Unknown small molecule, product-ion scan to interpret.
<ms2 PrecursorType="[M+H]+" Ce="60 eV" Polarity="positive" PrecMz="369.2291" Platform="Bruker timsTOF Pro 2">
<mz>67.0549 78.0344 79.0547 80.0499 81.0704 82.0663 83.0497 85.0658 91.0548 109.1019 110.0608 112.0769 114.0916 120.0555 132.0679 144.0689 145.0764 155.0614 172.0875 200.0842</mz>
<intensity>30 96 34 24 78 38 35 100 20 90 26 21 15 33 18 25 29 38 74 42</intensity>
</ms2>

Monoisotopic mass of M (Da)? 368.2212
Elemental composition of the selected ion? C21H29N4O2+
For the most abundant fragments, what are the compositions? 109.1019 C8H13+, 85.0658 C5H9O+, 78.0344 C5H4N+
Which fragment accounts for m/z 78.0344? C5H4N+
Which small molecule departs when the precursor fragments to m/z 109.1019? C13H16N4O2
Which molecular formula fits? C21H28N4O2
Index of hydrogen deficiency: 10
Groups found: methoxy, tertiary amine, pyridine, piperidine
Canonical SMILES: COC1(c2nc(-c3ccccn3)no2)CCN(C2C=CCCCCC2)CC1
